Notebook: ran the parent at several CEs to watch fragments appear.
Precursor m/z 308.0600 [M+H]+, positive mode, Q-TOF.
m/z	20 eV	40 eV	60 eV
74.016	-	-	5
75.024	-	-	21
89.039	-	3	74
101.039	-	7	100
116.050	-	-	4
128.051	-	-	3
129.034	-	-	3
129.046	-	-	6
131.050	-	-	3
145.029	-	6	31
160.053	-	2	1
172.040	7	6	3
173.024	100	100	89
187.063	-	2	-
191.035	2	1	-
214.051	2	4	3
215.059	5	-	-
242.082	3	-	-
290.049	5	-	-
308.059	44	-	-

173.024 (C10H5O3+) is most intense at low collision energy but is overtaken by 101.039 (C8H5+) at high collision energy.
Q: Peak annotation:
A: 173.024 C10H5O3+, 145.029 C9H5O2+, 101.039 C8H5+
Q: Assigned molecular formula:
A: C14H13NO5S
Q: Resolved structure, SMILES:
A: O=C(NC1CCS(=O)(=O)C1)c1cc2ccccc2oc1=O
